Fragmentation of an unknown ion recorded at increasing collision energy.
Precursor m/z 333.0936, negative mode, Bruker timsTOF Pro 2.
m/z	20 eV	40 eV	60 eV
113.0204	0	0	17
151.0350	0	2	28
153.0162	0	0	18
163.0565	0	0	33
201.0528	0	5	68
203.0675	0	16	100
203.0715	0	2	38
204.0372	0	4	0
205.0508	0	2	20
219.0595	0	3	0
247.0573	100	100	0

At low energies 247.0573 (C14H9F2O2-) dominates the spectrum; 203.0675 (C13H9F2-) does so at high energies.
ADDUCT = [M-H]-
FRAGMENTS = 247.0573 C14H9F2O2-; 203.0675 C13H9F2-; 113.0204 C6H3F2-
FORMULA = C18H16F2O4
SMILES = CC(C)(Oc1cc2c(cc1-c1ccc(F)c(F)c1)CCO2)C(=O)O
